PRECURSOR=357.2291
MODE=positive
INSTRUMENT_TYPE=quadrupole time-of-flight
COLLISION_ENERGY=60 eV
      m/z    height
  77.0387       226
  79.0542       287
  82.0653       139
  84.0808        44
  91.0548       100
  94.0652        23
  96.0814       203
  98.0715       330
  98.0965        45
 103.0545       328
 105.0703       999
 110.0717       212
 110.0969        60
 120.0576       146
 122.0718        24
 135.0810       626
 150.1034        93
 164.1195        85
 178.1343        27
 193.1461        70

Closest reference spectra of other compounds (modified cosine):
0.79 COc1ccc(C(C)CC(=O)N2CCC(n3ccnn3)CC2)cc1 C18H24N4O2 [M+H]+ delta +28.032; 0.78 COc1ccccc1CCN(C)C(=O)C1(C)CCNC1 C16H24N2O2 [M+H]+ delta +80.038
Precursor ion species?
[M+H]+
Formula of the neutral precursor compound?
C20H28N4O2
Which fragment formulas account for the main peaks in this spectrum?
135.0810 C9H11O+, 105.0703 C8H9+, 98.0715 C4H8N3+
What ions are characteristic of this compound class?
91.0548 = benzyl/tropylium; 77.0387 = phenyl
2D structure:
C1CCC(Cn2nc(C)nc2C)CN1C(=O)COc1ccccc1CC
